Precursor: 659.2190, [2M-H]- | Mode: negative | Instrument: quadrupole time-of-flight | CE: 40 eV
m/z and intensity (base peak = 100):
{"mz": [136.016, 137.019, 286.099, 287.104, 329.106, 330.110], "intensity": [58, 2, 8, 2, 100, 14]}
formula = C16H15FN4O3
smiles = Cc1cc(C(=O)NCCn2cc(C#N)c(=O)[nH]c2=O)cc(C)c1F
